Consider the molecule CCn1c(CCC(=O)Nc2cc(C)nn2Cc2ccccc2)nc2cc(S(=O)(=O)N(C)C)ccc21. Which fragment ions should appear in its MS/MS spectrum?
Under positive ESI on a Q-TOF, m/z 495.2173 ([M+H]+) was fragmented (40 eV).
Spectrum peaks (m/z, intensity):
peaks = [(91.055, 21, "C7H7+"), (188.119, 15, "C11H14N3+"), (200.095, 5), (263.155, 3), (308.107, 100), (310.105, 7), (495.217, 2, "C25H31N6O3S+")]
